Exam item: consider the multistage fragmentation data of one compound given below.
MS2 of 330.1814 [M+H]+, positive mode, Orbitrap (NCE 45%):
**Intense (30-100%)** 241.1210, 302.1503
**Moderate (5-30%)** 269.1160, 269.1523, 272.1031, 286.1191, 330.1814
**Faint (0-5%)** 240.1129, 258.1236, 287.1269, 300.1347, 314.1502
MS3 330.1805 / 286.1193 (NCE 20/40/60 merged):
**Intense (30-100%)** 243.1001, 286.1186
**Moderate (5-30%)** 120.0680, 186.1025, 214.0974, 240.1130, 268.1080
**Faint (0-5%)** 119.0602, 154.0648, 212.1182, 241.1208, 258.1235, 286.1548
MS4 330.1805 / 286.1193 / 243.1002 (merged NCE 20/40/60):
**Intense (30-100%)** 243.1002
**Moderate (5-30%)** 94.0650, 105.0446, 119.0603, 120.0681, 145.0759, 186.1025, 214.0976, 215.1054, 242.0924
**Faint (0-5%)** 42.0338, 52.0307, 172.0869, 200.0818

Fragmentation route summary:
C18H24N3O3+, minus C3H8 gives C15H16N3O3+, minus C2H3O gives C13H13N3O2+
- Which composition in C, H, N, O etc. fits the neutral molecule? C18H23N3O3
- Proposed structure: COc1cc(Nc2cc(C3CCC3)nc(C)n2)cc(OC)c1OC
